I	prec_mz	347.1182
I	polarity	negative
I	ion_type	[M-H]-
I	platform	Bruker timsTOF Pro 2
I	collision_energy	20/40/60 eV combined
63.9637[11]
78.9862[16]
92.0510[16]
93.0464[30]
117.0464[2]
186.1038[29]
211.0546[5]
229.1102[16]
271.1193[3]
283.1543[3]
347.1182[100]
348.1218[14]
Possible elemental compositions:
C16H20N4O3S (-0.4 ppm), C17H21N2O4P (+4.5 ppm), C14H19F3N4OS (+6.6 ppm), C8H16F4N8O3 (-7.7 ppm), C19H16N4O3 (+9.3 ppm); 87 CHNOPSFCl formulas within 10 ppm
Which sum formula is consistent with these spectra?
C16H20N4O3S
Write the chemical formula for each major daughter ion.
229.1102 C12H13N4O-, 186.1038 C11H12N3-, 92.0510 C6H6N-
Degrees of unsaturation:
9
Compound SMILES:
N(C(=O)c1cnn(-c2ccccn2)c1C(C)C)C1CCS(=O)(=O)C1
